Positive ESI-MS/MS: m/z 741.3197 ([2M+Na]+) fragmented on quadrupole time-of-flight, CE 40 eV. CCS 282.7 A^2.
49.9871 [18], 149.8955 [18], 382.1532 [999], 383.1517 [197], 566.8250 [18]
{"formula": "C19H22FN3O3"}
